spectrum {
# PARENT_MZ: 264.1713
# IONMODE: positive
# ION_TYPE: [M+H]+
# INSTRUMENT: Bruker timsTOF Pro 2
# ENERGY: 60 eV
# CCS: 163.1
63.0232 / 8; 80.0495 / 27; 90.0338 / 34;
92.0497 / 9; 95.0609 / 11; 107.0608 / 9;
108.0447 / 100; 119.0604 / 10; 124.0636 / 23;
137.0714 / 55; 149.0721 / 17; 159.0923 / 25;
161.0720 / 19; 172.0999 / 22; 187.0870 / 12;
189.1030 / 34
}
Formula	C14H21N3O2
Name	2-{1-[4-(hydroxymethyl)pyridin-2-yl]piperidin-4-yl}-N-methylacetamide
Smiles	CNC(=O)CC1CCN(c2cc(CO)ccn2)CC1
